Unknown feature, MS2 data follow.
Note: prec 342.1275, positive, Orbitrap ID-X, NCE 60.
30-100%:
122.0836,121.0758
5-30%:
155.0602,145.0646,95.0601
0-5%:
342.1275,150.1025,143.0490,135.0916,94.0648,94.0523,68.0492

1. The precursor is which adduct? [M+H]+
2. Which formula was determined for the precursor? C18H20N3O2S+
3. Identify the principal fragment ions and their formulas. 122.0836 C7H10N2+, 121.0758 C7H9N2+, 95.0601 C5H7N2+, 68.0492 C4H6N+
4. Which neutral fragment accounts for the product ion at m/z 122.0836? C11H10NO2S
5. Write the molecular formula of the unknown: C18H19N3O2S
6. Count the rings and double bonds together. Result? 11
7. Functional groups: sulfonamide, benzene ring, pyrazole
8. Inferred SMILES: Cc1cnn(CC2CN(S(=O)(=O)c3cccc4ccccc34)C2)c1
